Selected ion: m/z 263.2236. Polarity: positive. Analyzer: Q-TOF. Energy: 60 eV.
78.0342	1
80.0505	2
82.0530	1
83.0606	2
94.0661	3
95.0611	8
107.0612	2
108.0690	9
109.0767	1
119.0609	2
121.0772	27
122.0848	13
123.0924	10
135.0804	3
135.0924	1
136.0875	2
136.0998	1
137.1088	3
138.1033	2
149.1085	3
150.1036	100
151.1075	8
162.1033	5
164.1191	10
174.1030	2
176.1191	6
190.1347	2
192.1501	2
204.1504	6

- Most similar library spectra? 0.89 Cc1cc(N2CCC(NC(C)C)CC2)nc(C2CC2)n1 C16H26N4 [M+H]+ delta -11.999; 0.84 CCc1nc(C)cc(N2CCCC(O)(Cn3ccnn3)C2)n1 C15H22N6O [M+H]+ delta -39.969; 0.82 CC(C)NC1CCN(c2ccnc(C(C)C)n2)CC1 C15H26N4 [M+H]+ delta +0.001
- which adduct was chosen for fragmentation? [M+H]+
- Deduce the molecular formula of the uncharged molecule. C15H26N4
- Structure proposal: C1CC(NC(C)C)CCN1c1cc(C)nc(CC)n1
